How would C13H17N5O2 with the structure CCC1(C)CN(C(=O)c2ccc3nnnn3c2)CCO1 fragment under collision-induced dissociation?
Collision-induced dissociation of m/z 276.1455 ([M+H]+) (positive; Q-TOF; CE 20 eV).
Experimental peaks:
abundant, >30% at m/z 128.107 [C7H14NO+],176.082.
less abundant, 5-30% at m/z 107.060,121.040,148.088,149.072,176.094 [C8H10N5+],276.146 [C13H18N5O2+].
low abundance, <5% at m/z 72.044 [C3H6NO+],119.023,121.077,126.092 [C7H12NO+],133.077,203.120,220.145,248.140.
